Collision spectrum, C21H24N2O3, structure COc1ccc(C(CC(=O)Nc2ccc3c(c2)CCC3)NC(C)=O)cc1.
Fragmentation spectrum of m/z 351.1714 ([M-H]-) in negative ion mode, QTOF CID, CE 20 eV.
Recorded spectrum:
Large: [351.172 [C21H23N2O3-] / 292.135 [C19H18NO2-]]
Medium: [309.161 [C19H21N2O2-] / 174.093 [C11H12NO-] / 132.083 [C9H10N-]]
